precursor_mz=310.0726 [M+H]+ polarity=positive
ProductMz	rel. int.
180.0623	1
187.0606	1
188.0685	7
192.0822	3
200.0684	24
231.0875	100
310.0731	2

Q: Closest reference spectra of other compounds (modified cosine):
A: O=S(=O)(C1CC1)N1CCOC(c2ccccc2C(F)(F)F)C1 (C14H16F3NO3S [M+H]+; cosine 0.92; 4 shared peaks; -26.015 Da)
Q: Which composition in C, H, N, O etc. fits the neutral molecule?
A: C12H14F3NO3S
Q: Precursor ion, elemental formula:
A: C12H15F3NO3S+
Q: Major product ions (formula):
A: 231.0875 C11H12F3NO+; 200.0684 C10H9F3N+; 192.0822 C11H11FNO+; 188.0685 C9H9F3N+
Q: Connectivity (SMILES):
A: CS(=O)(=O)N1CCOC(c2ccccc2C(F)(F)F)C1
Q: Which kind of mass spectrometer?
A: Bruker timsTOF Pro 2
Q: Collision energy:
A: 20 eV
